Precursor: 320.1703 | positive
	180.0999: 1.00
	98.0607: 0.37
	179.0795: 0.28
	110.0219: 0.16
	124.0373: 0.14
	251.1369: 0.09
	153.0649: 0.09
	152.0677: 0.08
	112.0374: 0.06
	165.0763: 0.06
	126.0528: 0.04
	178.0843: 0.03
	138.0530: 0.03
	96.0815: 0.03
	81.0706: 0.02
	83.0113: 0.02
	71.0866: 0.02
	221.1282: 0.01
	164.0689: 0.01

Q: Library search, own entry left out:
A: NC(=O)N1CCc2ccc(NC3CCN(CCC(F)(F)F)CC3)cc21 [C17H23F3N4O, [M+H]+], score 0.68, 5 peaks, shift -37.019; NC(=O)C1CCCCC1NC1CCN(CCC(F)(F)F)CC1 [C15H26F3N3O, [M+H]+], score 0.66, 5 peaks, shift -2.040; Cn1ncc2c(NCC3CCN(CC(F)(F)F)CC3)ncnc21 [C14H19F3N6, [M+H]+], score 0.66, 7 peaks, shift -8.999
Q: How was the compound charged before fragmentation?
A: [M+H]+
Q: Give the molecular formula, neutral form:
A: C13H20F3N5O
Q: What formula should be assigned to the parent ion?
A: C13H21F3N5O+
Q: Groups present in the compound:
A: amide; tertiary amine; piperazine; trifluoromethyl
Q: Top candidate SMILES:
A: C1N(CC(F)(F)F)CCN(C(=O)CCn2ccnn2)C1(C)C
Q: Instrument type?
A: Bruker timsTOF Pro 2
Q: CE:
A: 40 eV
Q: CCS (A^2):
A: 167.4
